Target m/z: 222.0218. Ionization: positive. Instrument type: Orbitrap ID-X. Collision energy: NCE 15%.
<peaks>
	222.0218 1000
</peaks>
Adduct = [M+H]+
Formula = C10H7NO3S
